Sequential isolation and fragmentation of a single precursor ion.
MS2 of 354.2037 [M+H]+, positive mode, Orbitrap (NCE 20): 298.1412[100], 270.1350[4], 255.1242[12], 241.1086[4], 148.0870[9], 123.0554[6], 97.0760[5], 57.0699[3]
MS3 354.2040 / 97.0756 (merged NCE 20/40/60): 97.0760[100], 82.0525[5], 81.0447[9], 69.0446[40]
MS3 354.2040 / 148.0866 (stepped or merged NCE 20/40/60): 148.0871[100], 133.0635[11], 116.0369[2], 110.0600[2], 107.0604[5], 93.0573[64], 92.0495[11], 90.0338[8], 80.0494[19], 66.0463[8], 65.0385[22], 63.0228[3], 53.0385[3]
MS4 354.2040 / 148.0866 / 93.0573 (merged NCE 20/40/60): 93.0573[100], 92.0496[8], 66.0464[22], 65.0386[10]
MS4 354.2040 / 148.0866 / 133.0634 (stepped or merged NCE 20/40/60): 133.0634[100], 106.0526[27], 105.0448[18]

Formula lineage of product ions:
C18H24N7O+, minus C13H15N5O gives C5H9N2+
C18H24N7O+, minus C10H14N4O gives C8H10N3+, minus C2H3N2 gives C6H7N+
C18H24N7O+, minus C10H14N4O gives C8H10N3+, minus CH3 gives C7H7N3+
{"formula": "C18H23N7O", "smiles": "Cn1nnnc1-c1cccc(NC(=O)c2cnn(C(C)(C)C)c2CC)c1", "name": "1-tert-butyl-5-ethyl-N-[3-(1-methyl-1H-1,2,3,4-tetrazol-5-yl)phenyl]-1H-pyrazole-4-carboxamide"}
